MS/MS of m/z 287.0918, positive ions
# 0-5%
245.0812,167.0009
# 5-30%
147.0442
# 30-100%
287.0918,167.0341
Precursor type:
[M+H]+
Formula:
C16H14O5
Major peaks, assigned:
167.0341 C8H7O4+; 147.0442 C9H7O2+
What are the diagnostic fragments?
147.0442 = coumaroyl acylium
What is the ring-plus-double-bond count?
10
Any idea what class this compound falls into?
Phenylpropanoids and polyketides > Linear 1,3-diarylpropanoids
Natural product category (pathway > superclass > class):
Shikimates and Phenylpropanoids; Flavonoids; Chalcones
Identify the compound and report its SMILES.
COc1cc(O)cc(O)c1C(=O)C=Cc1ccc(O)cc1
Library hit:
Helichrysetin
Anyone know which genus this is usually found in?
Alpinia
MS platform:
Orbitrap ID-X
Energy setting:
NCE 20%
